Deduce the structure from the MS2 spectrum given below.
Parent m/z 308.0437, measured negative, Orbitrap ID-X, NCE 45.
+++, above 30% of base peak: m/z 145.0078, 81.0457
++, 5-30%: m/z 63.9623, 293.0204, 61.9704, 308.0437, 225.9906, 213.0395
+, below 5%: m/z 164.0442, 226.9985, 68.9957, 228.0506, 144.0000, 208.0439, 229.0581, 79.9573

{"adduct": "[M-H]-", "formula": "C9H10F3N5O2S", "smiles": "Cn1cc(S(=O)(=O)Nc2cn(C)nc2C(F)(F)F)cn1"}
